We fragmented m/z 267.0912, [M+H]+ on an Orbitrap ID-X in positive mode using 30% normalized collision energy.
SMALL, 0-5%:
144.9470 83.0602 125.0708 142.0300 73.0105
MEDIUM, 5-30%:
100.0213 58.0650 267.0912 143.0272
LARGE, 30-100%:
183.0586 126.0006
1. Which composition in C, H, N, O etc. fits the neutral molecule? C11H14N4O2S
2. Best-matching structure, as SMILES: Cc1nc(C(C)(C)NC(=O)c2scnc2C)no1
